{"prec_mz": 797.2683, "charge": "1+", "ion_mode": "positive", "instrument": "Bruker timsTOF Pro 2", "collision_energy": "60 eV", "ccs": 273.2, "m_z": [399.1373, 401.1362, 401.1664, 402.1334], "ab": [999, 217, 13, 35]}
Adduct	[2M+H]+
Formula	C21H20ClFN4O
Rdbe	13
